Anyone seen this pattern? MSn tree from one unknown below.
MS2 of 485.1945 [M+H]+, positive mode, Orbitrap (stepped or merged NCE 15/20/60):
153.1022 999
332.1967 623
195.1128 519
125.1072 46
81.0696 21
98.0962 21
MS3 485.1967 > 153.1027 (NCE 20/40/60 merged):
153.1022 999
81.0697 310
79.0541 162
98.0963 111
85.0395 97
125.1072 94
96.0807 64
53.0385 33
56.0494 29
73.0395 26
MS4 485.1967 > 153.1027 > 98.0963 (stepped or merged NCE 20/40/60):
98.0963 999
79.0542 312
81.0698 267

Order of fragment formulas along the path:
C25H30ClN4O4+ -(C17H17ClN2O3)-> C8H13N2O+ -(C2HNO)-> C6H12N+
formula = C25H29ClN4O4
smiles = CCOc1ccc(NC(=O)CC2C(=O)NC3CCCCC3N2C(=O)Nc2cccc(Cl)c2)cc1
